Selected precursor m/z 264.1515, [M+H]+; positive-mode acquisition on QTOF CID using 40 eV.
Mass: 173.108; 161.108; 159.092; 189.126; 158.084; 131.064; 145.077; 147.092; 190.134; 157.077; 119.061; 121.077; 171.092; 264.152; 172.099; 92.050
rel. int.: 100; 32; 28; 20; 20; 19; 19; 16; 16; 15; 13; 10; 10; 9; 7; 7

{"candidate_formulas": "C16H22ClN (+0.6 ppm), C11H19F2N3O2 (-1.2 ppm), C12H23FNO2P (-3.1 ppm), C14H18FN3O (+3.2 ppm), C13H23ClFNO (-3.8 ppm); 11 CHNOPSFCl formulas within 10 ppm", "formula": "C14H18FN3O", "fragments": "173.108 C8H14FN2O+; 161.108 C10H13N2+; 159.092 C10H11N2+; 158.084 C10H10N2+; 131.064 C5H8FN2O+", "rdbe": "7", "name": "3-fluoro-1-[(6S)-2,8,11-triazatricyclo[8.4.0.0,2,6]tetradeca-1(14),10,12-trien-8-yl]propan-1-one", "smiles": "O=C(CCF)N1Cc2ncccc2N2CCCC2C1"}
